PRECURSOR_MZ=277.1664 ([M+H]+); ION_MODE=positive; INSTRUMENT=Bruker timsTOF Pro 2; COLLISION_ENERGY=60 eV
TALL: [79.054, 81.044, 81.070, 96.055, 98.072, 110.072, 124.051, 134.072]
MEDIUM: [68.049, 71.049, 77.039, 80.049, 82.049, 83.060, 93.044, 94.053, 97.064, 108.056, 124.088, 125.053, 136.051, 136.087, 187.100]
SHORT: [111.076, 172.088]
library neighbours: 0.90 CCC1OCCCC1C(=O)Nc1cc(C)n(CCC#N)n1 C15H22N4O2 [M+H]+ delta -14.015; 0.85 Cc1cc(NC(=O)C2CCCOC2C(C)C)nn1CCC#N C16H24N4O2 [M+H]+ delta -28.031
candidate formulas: C14H20N4O2 (+1.8 ppm), C14H28OS2 (+3.5 ppm), C12H25N2O3P (-4.2 ppm), C13H25ClN2O2 (-4.8 ppm), C9H20F4N4O (+6.5 ppm); 8 CHNOPSFCl formulas within 10 ppm
formula: C14H20N4O2
fragments: 134.072 C7H8N3+; 124.051 C5H6N3O+; 110.072 C5H8N3+; 98.072 C4H8N3+; 96.055 C4H6N3+; 81.070 C6H9+; 81.044 C4H5N2+; 79.054 C6H7+
smiles: Cc1cc(NC(=O)C2CCCOC2C)nn1CCC#N
name: N-[1-(2-cyanoethyl)-5-methyl-1H-pyrazol-3-yl]-2-methyloxane-3-carboxamide
